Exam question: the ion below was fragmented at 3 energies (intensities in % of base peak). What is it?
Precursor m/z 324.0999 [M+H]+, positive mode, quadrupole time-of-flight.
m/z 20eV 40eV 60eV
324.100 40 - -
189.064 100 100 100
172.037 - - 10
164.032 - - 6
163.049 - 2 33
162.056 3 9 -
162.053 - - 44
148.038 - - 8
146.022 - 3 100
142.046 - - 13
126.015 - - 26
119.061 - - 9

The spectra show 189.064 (C8H8F3N2+) as the strongest signal at low energy, with 146.022 (C6H3F3N+) taking its place at high energy.
- Predicted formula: C12H16F3N3O2S
- Structure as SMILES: O=S1(=O)CCN(CCNc2ccc(C(F)(F)F)cn2)CC1
